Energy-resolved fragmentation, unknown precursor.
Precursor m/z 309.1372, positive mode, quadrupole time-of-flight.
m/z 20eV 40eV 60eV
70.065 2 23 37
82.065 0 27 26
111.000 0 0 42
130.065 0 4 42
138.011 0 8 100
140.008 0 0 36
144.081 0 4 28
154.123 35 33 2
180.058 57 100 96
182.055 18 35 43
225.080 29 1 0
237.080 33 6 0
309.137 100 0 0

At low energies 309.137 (C16H22ClN2O2+) dominates the spectrum; 138.011 (C7H5ClN+) does so at high energies.
Q: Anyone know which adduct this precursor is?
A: [M+H]+
Q: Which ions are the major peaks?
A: 237.080 C12H14ClN2O+; 225.080 C11H14ClN2O+; 180.058 C10H11ClN+; 154.123 C9H16NO+; 144.081 C10H10N+; 138.011 C7H5ClN+; 130.065 C9H8N+; 111.000 C6H4Cl+
Q: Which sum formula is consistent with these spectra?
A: C16H21ClN2O2
Q: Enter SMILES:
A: O=C1C(NC2CCOCC2)CCCN1c1ccccc1Cl
